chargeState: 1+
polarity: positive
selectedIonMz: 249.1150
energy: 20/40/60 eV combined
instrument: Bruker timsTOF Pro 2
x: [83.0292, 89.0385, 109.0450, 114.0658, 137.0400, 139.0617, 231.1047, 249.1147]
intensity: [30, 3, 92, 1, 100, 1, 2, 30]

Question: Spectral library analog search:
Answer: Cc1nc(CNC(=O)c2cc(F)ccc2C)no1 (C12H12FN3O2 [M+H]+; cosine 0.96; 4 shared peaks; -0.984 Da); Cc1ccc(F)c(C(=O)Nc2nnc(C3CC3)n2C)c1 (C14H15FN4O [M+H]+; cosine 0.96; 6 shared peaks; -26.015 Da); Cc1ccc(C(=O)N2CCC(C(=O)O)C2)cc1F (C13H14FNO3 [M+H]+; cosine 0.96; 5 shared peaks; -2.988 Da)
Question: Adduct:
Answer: [M+H]+
Question: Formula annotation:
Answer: C12H13FN4O
Question: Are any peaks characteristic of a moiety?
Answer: 109.0450 = fluorobenzyl
Question: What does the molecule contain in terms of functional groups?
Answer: amide, benzene ring, aryl fluoride
Question: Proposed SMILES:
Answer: Cc1ccc(F)cc1C(=O)Nc1nnc(C)n1C
